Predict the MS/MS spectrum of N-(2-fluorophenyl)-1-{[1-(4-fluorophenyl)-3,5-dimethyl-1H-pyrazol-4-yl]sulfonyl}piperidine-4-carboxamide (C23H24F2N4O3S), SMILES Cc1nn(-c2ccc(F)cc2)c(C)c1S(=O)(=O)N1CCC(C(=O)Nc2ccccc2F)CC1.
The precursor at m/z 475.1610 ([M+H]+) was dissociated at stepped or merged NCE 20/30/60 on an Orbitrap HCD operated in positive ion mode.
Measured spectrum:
High [>30%]	136.0557 [C8H7FN+] / 253.0444 [C11H10FN2O2S+] / 336.1178 [C16H19FN3O2S+] / 364.1125 [C17H19FN3O3S+]
Mid [5-30%]	82.0650 [C5H8N+] / 123.0353 / 124.0557 [C7H7FN+] / 189.0825 [C11H10FN2+] / 191.0980 [C11H12FN2+] / 282.0712 / 285.0708 / 475.1611 [C23H25F2N4O3S+]
